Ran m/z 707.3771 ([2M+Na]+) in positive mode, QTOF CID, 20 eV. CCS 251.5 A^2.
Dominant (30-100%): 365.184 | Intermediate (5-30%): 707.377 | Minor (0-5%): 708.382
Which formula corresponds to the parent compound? C20H26N2O3. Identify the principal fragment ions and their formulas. 365.184 C20H26N2NaO3+.
